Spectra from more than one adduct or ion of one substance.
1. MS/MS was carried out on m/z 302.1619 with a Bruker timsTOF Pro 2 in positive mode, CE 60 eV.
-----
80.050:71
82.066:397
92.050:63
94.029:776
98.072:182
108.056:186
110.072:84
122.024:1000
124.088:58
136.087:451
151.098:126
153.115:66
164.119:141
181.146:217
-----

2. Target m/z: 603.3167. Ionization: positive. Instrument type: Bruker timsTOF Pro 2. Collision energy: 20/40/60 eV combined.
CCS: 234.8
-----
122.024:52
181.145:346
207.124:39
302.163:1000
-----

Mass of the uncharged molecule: 301.1546 from 302.1619 as [M+H]+, 301.1547 from 603.3167 as [2M+H]+.
{"formula": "C15H19N5O2", "fragments": "from the [2M+H]+ precursor, 302.163 C15H20N5O2+, 207.124 C10H15N4O+, 181.145 C9H17N4+, 122.024 C6H4NO2+", "smiles": "CCn1cnnc1C1CCN(C(=O)c2ccc(O)nc2)CC1", "name": "5-[4-(4-ethyl-4H-1,2,4-triazol-3-yl)piperidine-1-carbonyl]pyridin-2-ol"}
